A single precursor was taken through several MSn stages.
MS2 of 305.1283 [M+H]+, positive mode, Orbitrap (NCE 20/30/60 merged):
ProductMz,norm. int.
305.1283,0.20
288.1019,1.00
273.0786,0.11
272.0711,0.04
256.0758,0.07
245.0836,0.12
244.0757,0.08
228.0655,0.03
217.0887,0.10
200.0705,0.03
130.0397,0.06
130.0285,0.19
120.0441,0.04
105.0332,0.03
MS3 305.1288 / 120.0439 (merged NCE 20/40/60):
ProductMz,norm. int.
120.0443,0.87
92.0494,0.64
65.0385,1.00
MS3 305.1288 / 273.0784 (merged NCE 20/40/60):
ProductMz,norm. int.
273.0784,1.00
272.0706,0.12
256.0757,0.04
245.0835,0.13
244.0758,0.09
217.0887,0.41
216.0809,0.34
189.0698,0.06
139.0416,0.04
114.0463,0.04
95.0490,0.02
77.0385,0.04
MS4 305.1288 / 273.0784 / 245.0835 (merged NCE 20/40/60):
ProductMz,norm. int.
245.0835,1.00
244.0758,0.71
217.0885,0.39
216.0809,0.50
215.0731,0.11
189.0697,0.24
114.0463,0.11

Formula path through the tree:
C19H17N2O2+, minus C12H11NO gives C7H6NO+
C19H17N2O2+, minus CH6N gives C18H11NO2+, minus CO gives C17H11NO+
Give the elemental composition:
C19H16N2O2
SMILES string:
COc1ccc(C=Nc2ccccc2C(N)=O)c2ccccc12
